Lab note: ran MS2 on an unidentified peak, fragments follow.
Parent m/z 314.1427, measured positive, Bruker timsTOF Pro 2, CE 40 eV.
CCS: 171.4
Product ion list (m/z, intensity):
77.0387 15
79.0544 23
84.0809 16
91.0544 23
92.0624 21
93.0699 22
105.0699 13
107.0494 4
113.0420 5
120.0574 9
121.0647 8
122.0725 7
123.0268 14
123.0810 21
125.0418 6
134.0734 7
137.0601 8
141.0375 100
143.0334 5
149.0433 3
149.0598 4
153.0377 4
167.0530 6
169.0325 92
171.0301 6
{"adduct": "[M+H]+", "neutral_mass": "313.1348", "precursor_ion": "C15H24NO4S+", "diagnostic_ions": "77.0387 = phenyl", "formula": "C15H23NO4S", "rdbe": "5", "smiles": "CCOc1cc(C)c(C)cc1S(=O)(=O)NCC1CCCO1", "name": "2-ethoxy-4,5-dimethyl-N-[(oxolan-2-yl)methyl]benzene-1-sulfonamide"}
